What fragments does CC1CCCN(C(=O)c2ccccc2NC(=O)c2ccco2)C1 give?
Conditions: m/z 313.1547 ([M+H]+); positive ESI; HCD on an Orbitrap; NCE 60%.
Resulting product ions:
146.0233;100 [C8H4NO2+]
100.1116;62 [C6H14N+]
95.0123;15 [C5H3O2+]
214.0499;10 [C12H8NO3+]
55.0539;7 [C4H7+]
90.0334;5 [C6H4N+]
83.0851;4 [C6H11+]
